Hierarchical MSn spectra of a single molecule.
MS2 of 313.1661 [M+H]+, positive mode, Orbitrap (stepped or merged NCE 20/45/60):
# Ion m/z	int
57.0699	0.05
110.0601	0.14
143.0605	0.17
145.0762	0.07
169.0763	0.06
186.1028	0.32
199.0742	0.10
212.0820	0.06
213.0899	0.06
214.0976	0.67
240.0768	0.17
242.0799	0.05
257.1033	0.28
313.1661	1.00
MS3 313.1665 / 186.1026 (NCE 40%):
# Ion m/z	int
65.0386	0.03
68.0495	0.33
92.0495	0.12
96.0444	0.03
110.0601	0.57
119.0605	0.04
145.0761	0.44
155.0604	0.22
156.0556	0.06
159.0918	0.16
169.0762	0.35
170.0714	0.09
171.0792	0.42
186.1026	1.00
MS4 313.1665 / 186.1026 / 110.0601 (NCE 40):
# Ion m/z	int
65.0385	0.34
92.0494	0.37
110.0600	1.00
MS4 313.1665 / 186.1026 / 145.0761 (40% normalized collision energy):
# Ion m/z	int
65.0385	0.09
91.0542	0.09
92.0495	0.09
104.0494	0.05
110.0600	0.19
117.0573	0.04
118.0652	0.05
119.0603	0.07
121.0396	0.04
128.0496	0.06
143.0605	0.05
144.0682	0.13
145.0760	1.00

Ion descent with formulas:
C17H21N4O2+, minus C6H9NO2 gives C11H12N3+, minus C2H3N gives C9H9N2+
So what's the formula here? C17H20N4O2
Predicted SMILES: O=C(NC(C)CC)c1cc2c(=O)n3cccc(C)c3nc2n1C
